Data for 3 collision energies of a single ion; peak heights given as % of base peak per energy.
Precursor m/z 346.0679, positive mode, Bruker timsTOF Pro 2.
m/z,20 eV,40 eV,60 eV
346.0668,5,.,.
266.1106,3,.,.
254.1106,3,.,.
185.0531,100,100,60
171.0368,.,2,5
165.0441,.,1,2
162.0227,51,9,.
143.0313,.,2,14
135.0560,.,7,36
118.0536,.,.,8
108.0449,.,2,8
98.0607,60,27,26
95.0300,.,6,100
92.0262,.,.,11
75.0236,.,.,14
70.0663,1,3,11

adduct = [M+H]+
formula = C13H13F2N3O4S
smiles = CN1CCC(c2nc(-c3ccc(OC(F)F)cc3)no2)S1(=O)=O
name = 5-{3-[4-(difluoromethoxy)phenyl]-1,2,4-oxadiazol-5-yl}-2-methyl-1lambda6,2-thiazolidine-1,1-dione
